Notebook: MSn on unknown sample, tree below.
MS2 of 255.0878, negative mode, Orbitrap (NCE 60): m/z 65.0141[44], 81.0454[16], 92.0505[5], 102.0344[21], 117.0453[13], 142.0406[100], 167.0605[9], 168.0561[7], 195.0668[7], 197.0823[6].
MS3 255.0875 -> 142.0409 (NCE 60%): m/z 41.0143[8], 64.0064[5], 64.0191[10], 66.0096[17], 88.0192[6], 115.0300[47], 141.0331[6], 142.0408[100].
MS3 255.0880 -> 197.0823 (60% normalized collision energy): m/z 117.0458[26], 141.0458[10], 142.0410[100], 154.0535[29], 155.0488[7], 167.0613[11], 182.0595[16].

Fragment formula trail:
C13H11N4O2- -(C2H2O2)-> C11H9N4-
- How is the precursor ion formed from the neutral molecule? [M-H]-
- From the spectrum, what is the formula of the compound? C13H12N4O2
- Identify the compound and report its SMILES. c1cccc2c1nc(-c1ccn(C)n1)n2CC(=O)O
